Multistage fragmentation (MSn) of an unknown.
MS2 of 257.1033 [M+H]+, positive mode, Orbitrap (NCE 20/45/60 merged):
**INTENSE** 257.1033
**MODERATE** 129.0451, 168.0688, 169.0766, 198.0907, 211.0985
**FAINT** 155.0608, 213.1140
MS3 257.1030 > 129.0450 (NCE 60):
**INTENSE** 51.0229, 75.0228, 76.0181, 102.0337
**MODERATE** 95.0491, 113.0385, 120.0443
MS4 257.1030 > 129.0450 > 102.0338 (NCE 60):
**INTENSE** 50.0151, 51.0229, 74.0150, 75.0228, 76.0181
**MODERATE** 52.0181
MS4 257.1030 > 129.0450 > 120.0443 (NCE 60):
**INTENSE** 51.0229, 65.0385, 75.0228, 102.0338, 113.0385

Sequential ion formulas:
C13H13N4O2+ -(C5H8N2O2)-> C8H5N2+ -(CHN)-> C7H4N+
{"formula": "C13H12N4O2", "smiles": "Cn1ccc(-c2nc3ccccc3n2CC(=O)O)n1"}
